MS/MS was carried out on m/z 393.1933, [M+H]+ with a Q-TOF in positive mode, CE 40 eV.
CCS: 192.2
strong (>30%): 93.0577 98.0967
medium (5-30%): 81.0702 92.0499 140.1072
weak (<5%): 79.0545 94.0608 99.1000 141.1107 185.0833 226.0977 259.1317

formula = C22H24N4O3
smiles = CC(=O)NC(c1nc(-c2ccc(OCc3cccnc3)cc2)no1)C1CCCC1
